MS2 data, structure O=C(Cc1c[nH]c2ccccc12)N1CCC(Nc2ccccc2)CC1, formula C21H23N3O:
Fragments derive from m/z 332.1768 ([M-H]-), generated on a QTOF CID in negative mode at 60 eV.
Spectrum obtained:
> 30 %: 92.0508 [C6H6N-], 118.0669 [C8H8N-]
5–30 %: 116.0511 [C8H6N-]
≤ 5 %: 128.0534, 144.0820 [C10H10N-]
Ion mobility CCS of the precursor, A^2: 180.4
